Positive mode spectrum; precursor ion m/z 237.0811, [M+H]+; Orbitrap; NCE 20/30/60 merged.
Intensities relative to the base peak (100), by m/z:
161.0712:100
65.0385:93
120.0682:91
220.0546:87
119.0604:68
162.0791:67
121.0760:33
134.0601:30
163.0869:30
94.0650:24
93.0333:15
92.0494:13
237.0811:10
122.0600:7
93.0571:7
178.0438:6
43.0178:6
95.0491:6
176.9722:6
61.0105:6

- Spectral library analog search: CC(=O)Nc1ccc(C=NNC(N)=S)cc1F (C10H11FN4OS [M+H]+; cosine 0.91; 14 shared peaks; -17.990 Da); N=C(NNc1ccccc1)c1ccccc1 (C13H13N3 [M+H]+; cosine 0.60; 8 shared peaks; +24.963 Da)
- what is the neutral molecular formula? C10H12N4OS
- Name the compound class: Anilides
- Structural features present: amide; benzene ring
- What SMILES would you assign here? CC(=O)Nc1ccc(C=NNC(N)=S)cc1
- Proposed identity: Thiacetazone
